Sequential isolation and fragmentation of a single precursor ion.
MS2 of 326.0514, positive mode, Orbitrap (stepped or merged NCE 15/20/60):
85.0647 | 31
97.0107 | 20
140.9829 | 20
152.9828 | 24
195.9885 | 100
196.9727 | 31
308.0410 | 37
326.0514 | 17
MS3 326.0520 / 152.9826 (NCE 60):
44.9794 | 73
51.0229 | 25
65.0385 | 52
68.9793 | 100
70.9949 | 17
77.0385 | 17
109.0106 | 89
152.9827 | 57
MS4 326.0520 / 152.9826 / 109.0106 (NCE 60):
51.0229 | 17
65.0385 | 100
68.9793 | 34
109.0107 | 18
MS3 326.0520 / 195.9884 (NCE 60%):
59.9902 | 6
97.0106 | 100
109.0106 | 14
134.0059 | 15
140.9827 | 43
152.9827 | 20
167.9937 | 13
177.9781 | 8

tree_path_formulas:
C14H16NO4S2+, minus C7H11NO4 gives C7H5S2+, minus CS gives C6H5S+
C14H16NO4S2+, minus C6H10O3 gives C8H6NOS2+
Adduct: [M+H]+
Formula: C14H15NO4S2
Smiles: O=C(O)c1sc2ccsc2c1CNC(=O)C1CCCCO1
